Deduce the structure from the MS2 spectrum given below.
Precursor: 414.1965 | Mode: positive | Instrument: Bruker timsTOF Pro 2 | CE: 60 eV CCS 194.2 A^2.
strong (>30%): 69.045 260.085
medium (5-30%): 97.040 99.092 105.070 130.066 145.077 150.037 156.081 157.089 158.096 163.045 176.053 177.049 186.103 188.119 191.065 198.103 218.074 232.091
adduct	[M+H]+
formula	C21H27N5O2S
smiles	Cc1ccc(C)c(-n2c(C)nnc2SCC(=O)N2CCN(C(=O)C3CC3)CC2)c1
